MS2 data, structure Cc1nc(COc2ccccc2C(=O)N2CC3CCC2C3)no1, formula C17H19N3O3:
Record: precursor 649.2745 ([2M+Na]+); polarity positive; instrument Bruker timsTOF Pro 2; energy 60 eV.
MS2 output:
336.1319   100 C17H19N3NaO3+, 230.1174   12 C14H16NO2+, 239.0423   12 C11H8N2NaO3+
